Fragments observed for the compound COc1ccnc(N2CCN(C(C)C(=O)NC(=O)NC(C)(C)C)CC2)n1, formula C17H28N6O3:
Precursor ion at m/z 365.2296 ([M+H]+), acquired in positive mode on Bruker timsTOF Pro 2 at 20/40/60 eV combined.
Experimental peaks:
m/z	相対強度	帰属
70.065	2	C4H8N+
95.061	3	C5H7N2+
96.045	2	C5H6NO+
96.081	2	C6H10N+
109.040	5	C5H5N2O+
124.087	2	C6H10N3+
126.067	3	C5H8N3O+
152.082	61	C7H10N3O+
178.098	48	C9H12N3O+
221.140	40	C11H17N4O+
266.161	7	C12H20N5O2+
292.141	100	C13H18N5O3+
Ion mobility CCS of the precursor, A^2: 189.2
